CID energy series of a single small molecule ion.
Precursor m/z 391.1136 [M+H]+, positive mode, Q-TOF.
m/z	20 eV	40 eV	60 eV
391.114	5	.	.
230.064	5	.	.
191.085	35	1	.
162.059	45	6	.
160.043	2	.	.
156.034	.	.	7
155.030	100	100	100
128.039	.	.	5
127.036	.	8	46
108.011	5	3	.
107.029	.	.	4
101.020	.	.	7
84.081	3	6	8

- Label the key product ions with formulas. 191.085 C7H15N2O2S+, 162.059 C6H12NO2S+, 155.030 C8H5F2O+, 127.036 C7H5F2+
- Anyone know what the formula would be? C16H20F2N2O5S
- Best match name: 2-[1-(2,4-difluoro-5-methylphenyl)-N-(1-methanesulfonylpiperidin-4-yl)formamido]acetic acid
- Give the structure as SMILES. C1CC(N(CC(=O)O)C(=O)c2cc(C)c(F)cc2F)CCN1S(C)(=O)=O
